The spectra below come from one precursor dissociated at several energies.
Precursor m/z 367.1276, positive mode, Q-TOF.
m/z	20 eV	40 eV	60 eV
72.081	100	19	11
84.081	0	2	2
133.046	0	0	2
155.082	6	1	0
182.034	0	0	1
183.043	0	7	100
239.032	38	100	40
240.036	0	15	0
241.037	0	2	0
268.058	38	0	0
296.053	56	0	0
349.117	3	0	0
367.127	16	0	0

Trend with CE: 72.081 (C4H10N+) dominant early, 183.043 (C10H6F3+) dominant late.
1. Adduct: [M+H]+
2. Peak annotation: 296.053 C14H9F3NO3+, 268.058 C13H9F3NO2+, 239.032 C12H6F3O2+, 183.043 C10H6F3+, 72.081 C4H10N+
3. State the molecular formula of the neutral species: C18H17F3N2O3
4. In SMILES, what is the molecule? O=C(NCC(=O)N1CCCC1)c1ccc(-c2cccc(C(F)(F)F)c2)o1
